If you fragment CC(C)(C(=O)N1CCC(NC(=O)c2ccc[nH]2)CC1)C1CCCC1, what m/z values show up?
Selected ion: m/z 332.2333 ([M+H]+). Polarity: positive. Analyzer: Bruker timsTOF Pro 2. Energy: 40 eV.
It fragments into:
(67.055,2) <C5H7+> | (69.070,96) <C5H9+> | (83.085,3) <C6H11+> | (84.081,16) <C5H10N+> | (94.029,4) <C5H4NO+> | (101.108,16) <C5H13N2+> | (111.118,100) <C8H15+> | (194.129,7) <C10H16N3O+>
Ion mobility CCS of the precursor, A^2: 181.6
